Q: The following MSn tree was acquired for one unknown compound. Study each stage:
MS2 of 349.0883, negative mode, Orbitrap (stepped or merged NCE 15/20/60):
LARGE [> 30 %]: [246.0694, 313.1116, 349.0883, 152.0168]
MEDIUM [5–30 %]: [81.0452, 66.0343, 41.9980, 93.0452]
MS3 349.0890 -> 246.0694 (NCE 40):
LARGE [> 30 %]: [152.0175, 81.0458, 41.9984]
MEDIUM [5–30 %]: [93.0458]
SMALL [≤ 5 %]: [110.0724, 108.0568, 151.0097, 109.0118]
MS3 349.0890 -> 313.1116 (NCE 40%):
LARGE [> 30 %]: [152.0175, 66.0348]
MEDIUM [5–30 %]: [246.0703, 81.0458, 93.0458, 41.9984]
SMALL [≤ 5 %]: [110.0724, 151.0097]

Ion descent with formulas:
C16H18ClN4OS- -(ClH)-> C16H17N4OS-
ADDUCT: [M+Cl]-
FORMULA: C16H18N4OS
SMILES: n1c[nH]c(CCNC(=O)CC(c2ccsc2)n2cccc2)c1
